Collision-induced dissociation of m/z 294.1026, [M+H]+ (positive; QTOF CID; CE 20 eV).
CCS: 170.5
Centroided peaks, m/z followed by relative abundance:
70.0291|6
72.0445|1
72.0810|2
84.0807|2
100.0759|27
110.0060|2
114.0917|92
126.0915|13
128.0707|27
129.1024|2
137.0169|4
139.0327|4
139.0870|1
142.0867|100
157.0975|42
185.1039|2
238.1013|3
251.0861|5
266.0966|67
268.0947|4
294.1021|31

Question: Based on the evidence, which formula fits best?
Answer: C12H15N5O2S
Question: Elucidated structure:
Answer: CC1CN(C(=O)Cn2nnc(-c3cccs3)n2)CCO1
